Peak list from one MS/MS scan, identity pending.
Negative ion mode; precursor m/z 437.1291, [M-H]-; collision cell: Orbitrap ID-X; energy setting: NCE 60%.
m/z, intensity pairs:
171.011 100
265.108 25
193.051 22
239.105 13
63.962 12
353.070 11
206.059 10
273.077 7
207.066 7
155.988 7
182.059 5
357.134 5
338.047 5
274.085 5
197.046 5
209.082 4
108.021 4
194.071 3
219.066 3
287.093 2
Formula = C22H22N4O4S
Smiles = c12ccccc1nc1c(S(=O)(=O)c3ccc(OC)cc3)c(N)n(CC3CCCO3)c1n2
